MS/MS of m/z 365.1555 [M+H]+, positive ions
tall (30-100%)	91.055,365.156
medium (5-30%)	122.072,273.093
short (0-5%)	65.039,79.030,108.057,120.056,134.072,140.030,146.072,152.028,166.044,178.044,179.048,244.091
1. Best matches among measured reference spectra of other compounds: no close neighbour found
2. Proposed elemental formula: C19H20N6S
3. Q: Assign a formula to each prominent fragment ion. 273.093 C12H13N6S+; 122.072 C6H8N3+; 91.055 C7H7+
4. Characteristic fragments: 91.055 = benzyl/tropylium
5. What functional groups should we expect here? thioether; benzene ring; piperazine
6. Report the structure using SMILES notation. c1ccc(CSc2cncc(N3CCN(c4cnccn4)CC3)n2)cc1
7. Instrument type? Bruker timsTOF Pro 2
8. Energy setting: stepped 20/40/60 eV
9. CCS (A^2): 174.9
